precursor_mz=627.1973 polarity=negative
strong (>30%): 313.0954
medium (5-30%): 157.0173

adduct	[2M-H]-
formula	C14H19ClN2O4
rdbe	6
smiles	Cn1cc(Cl)cc1C(=O)NCC(C(=O)O)C1CCOCC1
instrument	Bruker timsTOF Pro 2
collision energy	40 eV
ccs	232.6
